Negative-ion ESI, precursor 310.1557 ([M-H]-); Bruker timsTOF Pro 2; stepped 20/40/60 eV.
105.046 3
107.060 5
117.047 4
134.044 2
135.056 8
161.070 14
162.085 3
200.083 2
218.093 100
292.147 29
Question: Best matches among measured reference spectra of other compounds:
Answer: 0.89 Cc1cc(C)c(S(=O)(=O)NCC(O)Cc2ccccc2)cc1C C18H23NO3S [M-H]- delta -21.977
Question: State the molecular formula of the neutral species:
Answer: C18H21N3O2
Question: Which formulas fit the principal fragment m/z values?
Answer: 292.147 C18H18N3O-; 218.093 C11H12N3O2-; 135.056 C7H7N2O-; 117.047 C7H5N2-; 107.060 C6H7N2-
Question: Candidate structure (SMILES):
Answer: C=CCNC(=O)c1ccc(NCC(O)Cc2ccccc2)nc1
Question: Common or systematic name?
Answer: 6-[(2-hydroxy-3-phenylpropyl)amino]-N-(prop-2-en-1-yl)pyridine-3-carboxamide
